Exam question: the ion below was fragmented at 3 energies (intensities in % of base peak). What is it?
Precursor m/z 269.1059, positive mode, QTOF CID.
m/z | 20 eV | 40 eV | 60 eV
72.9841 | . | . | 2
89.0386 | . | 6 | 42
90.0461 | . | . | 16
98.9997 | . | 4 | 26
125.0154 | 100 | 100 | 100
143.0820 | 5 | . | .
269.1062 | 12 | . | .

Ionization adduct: [M+H]+
Interpreted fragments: 125.0154 C7H6Cl+; 90.0461 C7H6+; 89.0386 C7H5+
State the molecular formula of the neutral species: C13H17ClN2O2
Identified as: 2-[(2-chlorophenyl)methoxy]-1-(piperazin-1-yl)ethan-1-one
Structure, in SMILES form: O=C(COCc1ccccc1Cl)N1CCNCC1
